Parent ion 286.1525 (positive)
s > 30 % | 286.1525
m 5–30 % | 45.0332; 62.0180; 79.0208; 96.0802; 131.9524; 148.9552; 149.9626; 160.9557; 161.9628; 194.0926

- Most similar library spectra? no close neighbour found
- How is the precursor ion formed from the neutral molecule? [M+Na]+
- Give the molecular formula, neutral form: C14H21N3O2
- Which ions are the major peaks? 194.0926 C9H12N3O2+, 96.0802 C6H10N+
- Proposed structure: O=C(Nc1nnc(CC2CCCC2)o1)C1CCCC1
- Which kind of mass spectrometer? Orbitrap ID-X
- CE: 30% (normalized)
